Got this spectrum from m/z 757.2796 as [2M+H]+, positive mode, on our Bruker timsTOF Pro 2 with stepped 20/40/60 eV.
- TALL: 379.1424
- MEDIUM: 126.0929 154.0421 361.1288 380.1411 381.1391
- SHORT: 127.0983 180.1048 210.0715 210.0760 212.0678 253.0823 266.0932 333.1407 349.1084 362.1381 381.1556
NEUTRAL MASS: 378.1346
FORMULA: C19H23ClN2O4
FRAGMENTS: 379.1424 C19H24ClN2O4+, 154.0421 C8H9ClN+, 126.0929 C7H12NO+
RDBE: 9
GROUPS: carboxylic acid; amide; lactam; benzene ring; aryl chloride
SMILES: CN1C(=O)CC(C(=O)NC2CCC(C(=O)O)CC2)C1c1cccc(Cl)c1
